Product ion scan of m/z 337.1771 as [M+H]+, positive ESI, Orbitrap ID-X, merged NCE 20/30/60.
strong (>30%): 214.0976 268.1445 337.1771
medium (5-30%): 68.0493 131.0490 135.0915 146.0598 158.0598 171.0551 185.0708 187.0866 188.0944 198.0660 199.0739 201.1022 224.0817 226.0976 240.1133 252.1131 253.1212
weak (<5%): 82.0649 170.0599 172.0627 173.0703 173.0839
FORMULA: C18H20N6O
GROUPS: methoxy; benzene ring; piperidine
SMILES: COc1ccccc1-c1ccc(N2CCC(n3ccnn3)CC2)nn1
